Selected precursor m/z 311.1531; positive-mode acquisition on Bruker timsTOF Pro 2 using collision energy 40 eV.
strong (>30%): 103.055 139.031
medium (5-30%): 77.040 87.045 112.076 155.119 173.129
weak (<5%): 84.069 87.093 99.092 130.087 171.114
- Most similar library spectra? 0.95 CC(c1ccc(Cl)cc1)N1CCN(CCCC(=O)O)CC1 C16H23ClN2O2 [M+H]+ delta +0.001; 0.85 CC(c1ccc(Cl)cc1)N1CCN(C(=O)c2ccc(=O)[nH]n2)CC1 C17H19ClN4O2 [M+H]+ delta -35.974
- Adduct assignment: [M+H]+
- Candidate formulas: C13H24ClFN2O3 (-0.4 ppm), C15H28Cl2O2 (-2.6 ppm), C16H23ClN2O2 (+3.3 ppm), C9H17F3N8O (-6.2 ppm), C12H21F3N4S (+6.2 ppm); 32 CHNOPSFCl formulas within 10 ppm
- What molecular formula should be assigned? C16H23ClN2O2
- Rings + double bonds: 6
- Assigned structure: CC(c1ccccc1Cl)N1CCN(CCCC(=O)O)CC1
